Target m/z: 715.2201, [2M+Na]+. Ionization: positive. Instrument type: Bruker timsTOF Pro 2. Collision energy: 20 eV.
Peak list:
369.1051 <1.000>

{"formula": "C18H19FN2O2S", "precursor_ion": "C36H38F2N4NaO4S2+"}
